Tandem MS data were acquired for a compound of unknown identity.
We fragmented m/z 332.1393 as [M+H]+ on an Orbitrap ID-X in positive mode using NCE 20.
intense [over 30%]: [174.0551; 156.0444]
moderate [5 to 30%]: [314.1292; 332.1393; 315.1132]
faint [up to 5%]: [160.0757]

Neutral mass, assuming [M+H]+: 332.1393 - 1.0073 = 331.1320 Da.
Candidates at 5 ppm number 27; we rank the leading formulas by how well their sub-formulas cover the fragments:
C20H17N3O2 -0.2 ppm, 100%
C17H18FN3O3 -3.6 ppm, 88%
C8H20F2N7O3P -3.9 ppm, 88%
C9H20ClF2N7O2 -4.5 ppm, 88%
C10H15F2N9O2 +1.0 ppm, 66%
Top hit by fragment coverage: C20H17N3O2 [-0.2 ppm, RDBE 14]
Breaking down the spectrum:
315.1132 C20H15N2O2+, loss of ammonia (H3N)
314.1292 C20H16N3O+, loss of water (H2O)
174.0551 C10H8NO2+, loss of C10H10N2
160.0757 C10H10NO+, loss of C10H8N2O
156.0444 C10H6NO+, loss of C10H12N2O
Portions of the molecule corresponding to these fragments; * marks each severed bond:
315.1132 *C(=O)c1cccc2c1CCCN2C(=O)c1cccc2cccnc12
156.0444 *C(=O)c1cccc2cccnc12
Formula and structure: C20H17N3O2; NC(=O)c1cccc2c1CCCN2C(=O)c1cccc2cccnc12
